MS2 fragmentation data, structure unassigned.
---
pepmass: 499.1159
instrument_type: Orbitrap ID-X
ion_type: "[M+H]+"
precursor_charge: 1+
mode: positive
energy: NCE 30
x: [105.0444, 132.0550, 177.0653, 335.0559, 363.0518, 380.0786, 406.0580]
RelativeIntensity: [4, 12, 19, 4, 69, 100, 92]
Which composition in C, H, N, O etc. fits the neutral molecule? C23H17F3N6O2S. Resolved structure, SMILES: O=C(CSc1nnc(-c2ccncc2)n1-c1cccc(C(F)(F)F)c1)NC(=O)Nc1ccccc1.
